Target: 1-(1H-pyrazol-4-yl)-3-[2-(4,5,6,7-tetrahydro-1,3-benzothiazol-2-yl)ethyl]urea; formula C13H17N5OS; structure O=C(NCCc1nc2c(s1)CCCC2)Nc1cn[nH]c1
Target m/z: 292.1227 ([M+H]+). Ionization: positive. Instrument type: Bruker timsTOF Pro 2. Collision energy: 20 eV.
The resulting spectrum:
209.0749	999	C10H13N2OS+
183.0955	586	C9H15N2S+
166.0693	324	C9H12NS+
292.1234	301	C13H18N5OS+
154.0692	44	C8H12NS+
Collision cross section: 171.3
